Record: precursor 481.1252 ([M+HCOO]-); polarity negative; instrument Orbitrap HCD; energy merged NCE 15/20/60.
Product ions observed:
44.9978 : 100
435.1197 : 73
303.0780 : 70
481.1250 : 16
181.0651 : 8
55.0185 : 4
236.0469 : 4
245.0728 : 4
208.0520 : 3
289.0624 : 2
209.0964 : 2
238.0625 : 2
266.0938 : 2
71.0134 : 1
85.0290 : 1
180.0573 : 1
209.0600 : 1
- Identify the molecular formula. C22H25ClO7
- Elemental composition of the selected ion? C23H26ClO9-
- Fragment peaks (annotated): 435.1197 C22H24ClO7-; 303.0780 C17H16ClO3-; 245.0728 C15H14ClO-; 181.0651 C13H9O-; 55.0185 C3H3O-
- What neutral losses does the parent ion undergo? CH2O2 (formic acid from the adduct) to 435.1197
- Calc. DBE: 10
- What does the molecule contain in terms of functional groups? alcohol, benzene ring, aryl chloride
- What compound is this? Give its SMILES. CCOc1ccc(Cc2cc(C34OCC(CO)(O3)C(O)C(O)C4O)ccc2Cl)cc1
- Proper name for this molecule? Ertugliflozin
